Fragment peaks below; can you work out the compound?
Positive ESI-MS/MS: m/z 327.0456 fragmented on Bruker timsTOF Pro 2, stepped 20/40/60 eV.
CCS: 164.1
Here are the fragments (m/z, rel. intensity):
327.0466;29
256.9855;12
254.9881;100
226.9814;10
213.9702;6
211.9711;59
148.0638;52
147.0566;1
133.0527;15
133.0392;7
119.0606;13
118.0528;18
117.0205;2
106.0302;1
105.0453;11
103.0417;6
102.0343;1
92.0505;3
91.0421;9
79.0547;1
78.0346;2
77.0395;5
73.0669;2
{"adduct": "[M+H]+", "formula": "C12H15BrN4O2", "smiles": "CCC(O)Cn1nnc(-c2cc(OC)ccc2Br)n1"}
